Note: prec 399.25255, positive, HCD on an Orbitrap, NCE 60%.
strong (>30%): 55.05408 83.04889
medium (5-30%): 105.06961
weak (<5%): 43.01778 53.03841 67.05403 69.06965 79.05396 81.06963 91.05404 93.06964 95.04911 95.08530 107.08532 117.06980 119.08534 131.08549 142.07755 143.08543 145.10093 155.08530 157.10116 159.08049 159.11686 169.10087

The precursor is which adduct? [M+H-H2O]+. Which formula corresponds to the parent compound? C25H36O5. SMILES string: CC(C)=CCCC1(C)C=CC(OC(=O)C=C(C)C)C(C)(O)C=CC(=O)C(CO)=CC1. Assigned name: vibsanin B. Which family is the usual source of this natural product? Adoxaceae.
